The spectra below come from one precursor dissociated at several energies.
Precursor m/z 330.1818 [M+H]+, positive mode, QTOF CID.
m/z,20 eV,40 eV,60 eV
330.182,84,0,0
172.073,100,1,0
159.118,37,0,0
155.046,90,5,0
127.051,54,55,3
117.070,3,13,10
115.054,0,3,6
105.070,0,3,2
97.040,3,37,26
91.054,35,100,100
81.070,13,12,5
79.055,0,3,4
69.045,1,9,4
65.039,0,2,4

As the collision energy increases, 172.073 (C6H10N3O3+) gives way to 91.054 (C7H7+) as the dominant ion.
1. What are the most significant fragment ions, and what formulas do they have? 172.073 C6H10N3O3+, 159.118 C12H15+, 155.046 C6H7N2O3+, 127.051 C5H7N2O2+, 117.070 C9H9+, 97.040 C4H5N2O+, 91.054 C7H7+, 81.070 C6H9+
2. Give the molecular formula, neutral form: C18H23N3O3
3. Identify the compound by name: 2-[(3-methyl-1,2,4-oxadiazol-5-yl)methoxy]-N-(4-phenylcyclohexyl)acetamide
4. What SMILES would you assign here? Cc1noc(COCC(=O)NC2CCC(c3ccccc3)CC2)n1
